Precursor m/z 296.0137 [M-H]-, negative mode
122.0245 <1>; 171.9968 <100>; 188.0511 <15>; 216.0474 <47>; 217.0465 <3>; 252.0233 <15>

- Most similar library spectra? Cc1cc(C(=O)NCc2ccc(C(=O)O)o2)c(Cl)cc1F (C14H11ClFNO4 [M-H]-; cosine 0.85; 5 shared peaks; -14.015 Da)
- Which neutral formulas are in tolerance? C13H9ClFNO4 (+1.9 ppm), C11H14ClF2NS2 (-4.9 ppm), C5H14Cl2FN5O2S (-6.6 ppm); 62 CHNOPSFCl formulas within 10 ppm
- Which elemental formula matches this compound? C13H9ClFNO4
- RDB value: 9
- Putative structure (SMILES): O=C(O)c1ccc(CNC(=O)c2cccc(F)c2Cl)o1
- What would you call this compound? 5-{[(2-chloro-3-fluorophenyl)formamido]methyl}furan-2-carboxylic acid
- Instrument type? Bruker timsTOF Pro 2
- Which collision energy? 20 eV
- Collision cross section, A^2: 165.5
